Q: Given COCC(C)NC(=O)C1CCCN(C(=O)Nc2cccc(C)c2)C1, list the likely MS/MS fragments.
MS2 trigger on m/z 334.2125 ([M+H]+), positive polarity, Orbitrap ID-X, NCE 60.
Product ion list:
mz:195.113 h:499 ann:C10H15N2O2+ / mz:137.071 h:915 ann:C7H9N2O+ / mz:112.075 h:311 ann:C6H10NO+ / mz:110.060 h:100 ann:C6H8NO+ / mz:102.055 h:712 ann:C4H8NO2+ / mz:94.065 h:791 ann:C6H8N+ / mz:84.080 h:1000 ann:C5H10N+ / mz:84.044 h:71 ann:C4H6NO+ / mz:73.064 h:196 ann:C4H9O+ / mz:70.065 h:180 ann:C4H8N+ / mz:67.054 h:568 ann:C5H7+ / mz:58.065 h:261 ann:C3H8N+ / mz:56.049 h:171 ann:C3H6N+ / mz:53.038 h:109 ann:C4H5+ / mz:45.033 h:71 ann:C2H5O+ / mz:42.034 h:150 ann:C2H4N+
